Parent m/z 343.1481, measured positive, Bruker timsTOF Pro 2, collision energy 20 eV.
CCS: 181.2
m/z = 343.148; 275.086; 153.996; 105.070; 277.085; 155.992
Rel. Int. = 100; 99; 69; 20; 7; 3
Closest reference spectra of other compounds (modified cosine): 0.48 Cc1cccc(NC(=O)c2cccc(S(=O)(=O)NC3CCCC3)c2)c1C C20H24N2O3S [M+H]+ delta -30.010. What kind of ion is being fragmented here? [M+H]+. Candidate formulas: C14H25F3N2S2 (-0.9 ppm), C19H22N2O2S (+1.8 ppm), C11H21ClF2N6O2 (+7.5 ppm), C16H26N2O2S2 (-8.0 ppm), C15H18N8S (+9.7 ppm); 65 CHNOPSFCl formulas within 10 ppm. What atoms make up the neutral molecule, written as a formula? C19H22N2O2S. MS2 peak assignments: 275.086 C14H15N2O2S+; 153.996 C6H4NO2S+; 105.070 C8H9+. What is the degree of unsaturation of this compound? 10. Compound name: N2-cyclopentyl-N2-(2-phenylethyl)thiophene-2,5-dicarboxamide. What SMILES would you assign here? NC(=O)c1ccc(C(=O)N(CCc2ccccc2)C2CCCC2)s1.
